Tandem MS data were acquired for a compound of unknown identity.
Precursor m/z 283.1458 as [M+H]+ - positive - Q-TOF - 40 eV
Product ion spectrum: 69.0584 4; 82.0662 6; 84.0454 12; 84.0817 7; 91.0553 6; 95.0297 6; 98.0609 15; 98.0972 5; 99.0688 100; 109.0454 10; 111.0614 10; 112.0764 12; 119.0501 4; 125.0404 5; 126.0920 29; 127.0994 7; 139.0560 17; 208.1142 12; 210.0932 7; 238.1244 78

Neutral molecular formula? C14H19FN2O3. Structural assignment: CC1OCCN(CCOc2ccc(F)cc2)C1C(N)=O.
